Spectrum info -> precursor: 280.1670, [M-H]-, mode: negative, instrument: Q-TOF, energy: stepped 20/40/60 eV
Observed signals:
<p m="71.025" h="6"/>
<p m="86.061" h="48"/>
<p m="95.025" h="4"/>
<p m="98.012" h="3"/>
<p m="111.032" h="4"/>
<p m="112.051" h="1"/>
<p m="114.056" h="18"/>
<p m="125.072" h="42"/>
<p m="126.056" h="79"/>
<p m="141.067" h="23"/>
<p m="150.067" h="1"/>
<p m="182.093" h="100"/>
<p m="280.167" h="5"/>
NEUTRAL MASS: 281.1739
PRECURSOR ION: C14H22N3O3-
FRAGMENTS: 182.093 C8H12N3O2-, 126.056 C6H8NO2-, 86.061 C4H8NO-
FORMULA: C14H23N3O3
RDBE: 5
GROUPS: amide; alcohol
SMILES: CCC(C(=O)NCc1nc(C)no1)C1(O)CCCCC1
